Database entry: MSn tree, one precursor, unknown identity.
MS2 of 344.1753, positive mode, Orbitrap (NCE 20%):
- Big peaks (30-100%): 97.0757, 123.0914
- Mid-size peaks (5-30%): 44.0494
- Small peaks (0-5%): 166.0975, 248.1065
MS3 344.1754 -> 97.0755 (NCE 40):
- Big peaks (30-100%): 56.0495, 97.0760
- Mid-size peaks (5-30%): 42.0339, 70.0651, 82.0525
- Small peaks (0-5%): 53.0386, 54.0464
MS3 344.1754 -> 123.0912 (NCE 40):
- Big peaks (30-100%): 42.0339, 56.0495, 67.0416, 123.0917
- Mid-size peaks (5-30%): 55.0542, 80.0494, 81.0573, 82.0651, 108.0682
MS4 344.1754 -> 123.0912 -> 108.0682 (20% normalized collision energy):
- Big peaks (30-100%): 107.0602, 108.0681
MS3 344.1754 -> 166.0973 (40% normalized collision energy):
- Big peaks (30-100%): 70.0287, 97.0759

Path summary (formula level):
C14H26N5O3S+ -(C9H17N3O3S)-> C5H9N2+
C14H26N5O3S+ -(C7H15N3O3S)-> C7H11N2+ -(CH3)-> C6H8N2+
C14H26N5O3S+ -(C6H14N2O2S)-> C8H12N3O+
1. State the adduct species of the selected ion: [M+H]+
2. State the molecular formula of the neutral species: C14H25N5O3S
3. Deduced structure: O=S(C)(=O)N1CCC(NC(=O)NC(C)c2cnn(C)c2C)CC1
